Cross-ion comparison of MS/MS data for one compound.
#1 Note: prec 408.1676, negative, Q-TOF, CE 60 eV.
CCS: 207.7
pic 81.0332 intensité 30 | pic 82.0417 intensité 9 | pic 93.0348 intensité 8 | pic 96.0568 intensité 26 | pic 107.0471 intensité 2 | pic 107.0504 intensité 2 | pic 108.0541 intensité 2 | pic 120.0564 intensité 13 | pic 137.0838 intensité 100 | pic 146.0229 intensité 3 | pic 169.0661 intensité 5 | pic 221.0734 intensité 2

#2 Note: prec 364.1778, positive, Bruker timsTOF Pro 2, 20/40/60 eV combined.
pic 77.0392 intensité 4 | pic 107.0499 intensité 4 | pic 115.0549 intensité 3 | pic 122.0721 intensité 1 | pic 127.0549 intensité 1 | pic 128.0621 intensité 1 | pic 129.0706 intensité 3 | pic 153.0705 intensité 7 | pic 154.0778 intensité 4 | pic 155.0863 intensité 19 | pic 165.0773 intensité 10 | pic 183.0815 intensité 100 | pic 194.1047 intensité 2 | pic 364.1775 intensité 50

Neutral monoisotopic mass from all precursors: 363.1694 from 408.1676 as [M+HCOO]-; 363.1705 from 364.1778 as [M+H]+.
Question: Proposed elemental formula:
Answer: C20H21N5O2
Question: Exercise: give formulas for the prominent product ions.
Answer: from the [M+HCOO]- precursor, 137.0838 C6H9N4-, 120.0564 C6H6N3-, 96.0568 C4H6N3-, 82.0417 C3H4N3-, 81.0332 C5H5O-
Question: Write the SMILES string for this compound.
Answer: O=C(NCc1ccc(Oc2ccccc2)cc1)NC1CCc2ncnn2C1
